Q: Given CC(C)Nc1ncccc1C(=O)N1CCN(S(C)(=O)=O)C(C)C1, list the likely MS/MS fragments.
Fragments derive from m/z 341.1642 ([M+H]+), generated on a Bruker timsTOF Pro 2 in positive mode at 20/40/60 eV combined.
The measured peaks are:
strong (>30%): 121.040 [C6H5N2O+] 145.076 [C9H9N2+] 163.087 [C9H11N2O+] 341.165 [C15H25N4O3S+]
medium (5-30%): 93.045 [C5H5N2+] 123.055 [C6H7N2O+] 299.117 [C12H19N4O3S+]
weak (<5%): 104.050 [C7H6N+]
Collision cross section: 171.9
